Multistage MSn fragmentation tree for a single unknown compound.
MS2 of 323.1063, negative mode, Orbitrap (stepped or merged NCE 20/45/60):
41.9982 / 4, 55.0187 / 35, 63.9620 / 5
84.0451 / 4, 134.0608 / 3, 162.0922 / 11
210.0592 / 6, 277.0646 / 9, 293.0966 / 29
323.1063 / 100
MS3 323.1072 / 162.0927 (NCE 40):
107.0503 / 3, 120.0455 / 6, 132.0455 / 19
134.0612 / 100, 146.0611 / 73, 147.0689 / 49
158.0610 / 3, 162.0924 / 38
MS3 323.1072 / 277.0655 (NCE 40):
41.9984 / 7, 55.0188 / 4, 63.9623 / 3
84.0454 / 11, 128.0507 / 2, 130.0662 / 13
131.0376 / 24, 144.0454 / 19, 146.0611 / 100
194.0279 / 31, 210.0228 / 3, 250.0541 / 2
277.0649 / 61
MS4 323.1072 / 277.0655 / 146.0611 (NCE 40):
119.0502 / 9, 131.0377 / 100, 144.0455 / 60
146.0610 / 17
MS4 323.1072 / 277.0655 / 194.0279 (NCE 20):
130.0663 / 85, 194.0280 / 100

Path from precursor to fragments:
C15H19N2O4S-, minus C2H6O gives C13H13N2O3S-, minus C4H5NO gives C9H8NO2S-
ADDUCT	[M-H]-
FORMULA	C15H20N2O4S
SMILES	CN1CCCc2ccc(S(=O)(=O)NC(=O)C3(C)COC3)cc21
